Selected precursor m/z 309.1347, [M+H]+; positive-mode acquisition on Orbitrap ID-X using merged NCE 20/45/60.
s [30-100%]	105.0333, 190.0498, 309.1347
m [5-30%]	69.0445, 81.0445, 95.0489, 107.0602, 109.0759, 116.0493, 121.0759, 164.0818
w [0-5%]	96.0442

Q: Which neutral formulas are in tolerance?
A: C8H18FN8O2P (0.0 ppm), C17H16N4O2 (+0.3 ppm), C13H21FO7 (+0.9 ppm), C11H22Cl2N6 (-2.8 ppm), C12H16F4N4O (+4.5 ppm); 18 CHNOPSFCl formulas within 5 ppm
Q: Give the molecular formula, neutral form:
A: C17H16N4O2
Q: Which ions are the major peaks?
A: 164.0818 C8H10N3O+; 109.0759 C6H9N2+; 81.0445 C4H5N2+
Q: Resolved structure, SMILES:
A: c1cncn1CC1CN(C(=O)c2cc(-c3ccccc3)on2)C1
